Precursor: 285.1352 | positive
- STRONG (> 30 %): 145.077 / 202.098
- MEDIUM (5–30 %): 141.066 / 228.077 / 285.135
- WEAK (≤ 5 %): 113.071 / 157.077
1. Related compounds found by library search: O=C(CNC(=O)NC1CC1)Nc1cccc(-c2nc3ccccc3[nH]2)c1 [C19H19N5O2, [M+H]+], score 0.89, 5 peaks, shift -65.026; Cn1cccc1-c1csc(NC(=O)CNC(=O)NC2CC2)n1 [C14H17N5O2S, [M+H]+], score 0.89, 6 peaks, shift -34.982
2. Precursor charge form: [M+H]+
3. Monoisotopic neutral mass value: 284.1273
4. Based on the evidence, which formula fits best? C15H16N4O2
5. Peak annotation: 228.077 C12H10N3O2+; 202.098 C11H12N3O+; 145.077 C9H9N2+; 141.066 C6H9N2O2+; 113.071 C5H9N2O+
6. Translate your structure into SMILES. O=C(CNC(=O)NC1CC1)Nc1cnc2ccccc2c1
7. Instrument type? Bruker timsTOF Pro 2
8. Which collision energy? 20 eV
9. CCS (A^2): 170.2
